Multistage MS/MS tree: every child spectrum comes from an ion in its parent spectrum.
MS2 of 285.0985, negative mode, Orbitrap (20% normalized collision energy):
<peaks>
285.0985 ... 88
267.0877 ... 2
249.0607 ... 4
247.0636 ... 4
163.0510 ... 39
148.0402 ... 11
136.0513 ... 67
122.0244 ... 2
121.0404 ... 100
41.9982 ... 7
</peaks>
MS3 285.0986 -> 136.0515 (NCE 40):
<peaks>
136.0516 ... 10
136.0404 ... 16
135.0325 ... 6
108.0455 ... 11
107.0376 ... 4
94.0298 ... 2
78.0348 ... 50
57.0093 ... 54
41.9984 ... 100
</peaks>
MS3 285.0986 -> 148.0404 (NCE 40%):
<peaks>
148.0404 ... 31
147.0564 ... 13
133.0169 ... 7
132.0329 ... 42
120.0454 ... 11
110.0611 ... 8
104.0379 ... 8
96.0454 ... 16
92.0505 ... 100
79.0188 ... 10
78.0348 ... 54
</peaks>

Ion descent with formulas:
C14H13N4O3- -(C8H7NO2)-> C6H6N3O-
C14H13N4O3- -(C6H7N3O)-> C8H6NO2-
Adduct	[M-H]-
Formula	C14H14N4O3
Smiles	Cc1ncc(CO)c(C=NNC(=O)c2ccncc2)c1O
Name	Pyridoxal isonicotinoyl hydrazone
